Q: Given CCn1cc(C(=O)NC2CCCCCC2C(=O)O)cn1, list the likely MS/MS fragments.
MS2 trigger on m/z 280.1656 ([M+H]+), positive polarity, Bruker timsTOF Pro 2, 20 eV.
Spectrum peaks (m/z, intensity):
x: 280.165; i: 0.253; ion: C14H22N3O3+
x: 262.155; i: 0.672; ion: C14H20N3O2+
x: 141.066; i: 0.293
x: 140.108; i: 0.166; ion: C8H14NO+
x: 140.082; i: 0.090; ion: C6H10N3O+
x: 123.081; i: 0.423; ion: C8H11O+
x: 123.056; i: 1.000; ion: C6H7N2O+
x: 95.085; i: 0.074; ion: C7H11+
x: 95.025; i: 0.055; ion: C4H3N2O+
Collision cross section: 164.8
